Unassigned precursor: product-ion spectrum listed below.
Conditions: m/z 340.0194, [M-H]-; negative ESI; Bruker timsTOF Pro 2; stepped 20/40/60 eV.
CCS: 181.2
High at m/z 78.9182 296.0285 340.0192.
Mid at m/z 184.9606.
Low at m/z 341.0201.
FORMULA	C14H16BrNO4
SMILES	COc1cc(Br)ccc1C(=O)N1CCCC(C(=O)O)C1
